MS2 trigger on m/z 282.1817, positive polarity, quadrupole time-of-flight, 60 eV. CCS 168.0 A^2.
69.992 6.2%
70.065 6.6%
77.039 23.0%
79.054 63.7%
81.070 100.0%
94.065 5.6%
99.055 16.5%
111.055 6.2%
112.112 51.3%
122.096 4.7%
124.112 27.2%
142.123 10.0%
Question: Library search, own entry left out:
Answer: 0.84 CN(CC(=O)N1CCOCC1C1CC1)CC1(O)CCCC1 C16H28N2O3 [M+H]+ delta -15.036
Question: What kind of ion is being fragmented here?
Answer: [M+H]+
Question: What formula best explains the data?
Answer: C14H23N3O3
Question: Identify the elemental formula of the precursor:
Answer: C14H24N3O3+
Question: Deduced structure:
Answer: Cc1cc(NC(=O)CCN(C)CC2(O)CCCC2)no1
